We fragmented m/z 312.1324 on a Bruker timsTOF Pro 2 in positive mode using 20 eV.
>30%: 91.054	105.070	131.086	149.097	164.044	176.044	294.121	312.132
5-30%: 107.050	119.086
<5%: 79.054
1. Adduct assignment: [M+H]+
2. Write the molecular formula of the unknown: C15H16F3N3O
3. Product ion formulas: 149.097 C10H13O+; 105.070 C8H9+; 91.054 C7H7+
4. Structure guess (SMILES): CC(c1ccccc1)C(CO)Nc1nccc(C(F)(F)F)n1
5. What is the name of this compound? 3-phenyl-2-{[4-(trifluoromethyl)pyrimidin-2-yl]amino}butan-1-ol
